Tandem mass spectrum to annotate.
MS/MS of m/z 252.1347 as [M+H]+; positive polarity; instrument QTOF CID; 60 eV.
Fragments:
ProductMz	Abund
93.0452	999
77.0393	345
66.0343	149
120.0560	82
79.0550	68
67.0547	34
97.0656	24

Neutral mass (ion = [M+H]+): 252.1347 - 1.0073 = 251.1274 Da.
Taking C12H17N3O3 from the 9 candidates at 10 ppm (+1.7 ppm error, RDBE 6).
How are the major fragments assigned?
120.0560 C6H6N3+, loss of C6H12O3
93.0452 C5H5N2+, loss of C7H13NO3
79.0550 C6H7+, loss of C6H11N3O3
77.0393 C6H5+, loss of C6H13N3O3
66.0343 C4H4N+, loss of C8H14N2O3
Proposed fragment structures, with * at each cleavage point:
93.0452 *c1nccnc1C
Everything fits C(=O)(NC1(CCO)CCOC1)c1nccnc1C, a C12H17N3O3 molecule.
